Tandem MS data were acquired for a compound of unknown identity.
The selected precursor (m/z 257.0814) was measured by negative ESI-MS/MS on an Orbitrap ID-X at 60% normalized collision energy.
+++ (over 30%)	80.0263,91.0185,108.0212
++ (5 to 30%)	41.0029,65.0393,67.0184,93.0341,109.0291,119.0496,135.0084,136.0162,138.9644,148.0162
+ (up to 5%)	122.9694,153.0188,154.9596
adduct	[M-H]-
formula	C15H14O4
groups	ketone, phenol, benzene ring
smiles	CC(C(=O)c1ccc(O)cc1O)c1ccc(O)cc1
name	O-Desmethylangolensin
